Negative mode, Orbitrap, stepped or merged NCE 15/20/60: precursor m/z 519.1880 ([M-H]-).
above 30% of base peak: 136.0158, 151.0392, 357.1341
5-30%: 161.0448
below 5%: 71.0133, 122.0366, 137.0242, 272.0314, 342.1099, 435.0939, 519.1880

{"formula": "C26H32O11", "precursor_ion": "C26H31O11-", "fragments": "357.1341 C20H21O6-, 151.0392 C8H7O3-, 136.0158 C7H4O3-", "neutral_losses": "C6H10O5 (an anhydrohexose) to 357.1341", "name": "Epipinoresinol-4'-O-|A-D-glucoside", "smiles": "COc1cc(C2OCC3C(c4ccc(OC5OC(CO)C(O)C(O)C5O)c(OC)c4)OCC23)ccc1O", "reported_from": "Cistanche tubulosa, Cistanche phelypaea, Balanophora japonica, Valeriana officinalis and 12 more"}
